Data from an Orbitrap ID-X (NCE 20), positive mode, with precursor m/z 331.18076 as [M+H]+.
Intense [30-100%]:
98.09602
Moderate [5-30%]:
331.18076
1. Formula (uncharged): C22H22N2O
2. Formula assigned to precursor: C22H23N2O+
3. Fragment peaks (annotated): 98.09602 C6H12N+
4. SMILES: CC1CCCN1CCc1cc2cc(-c3ccc(C#N)cc3)ccc2o1
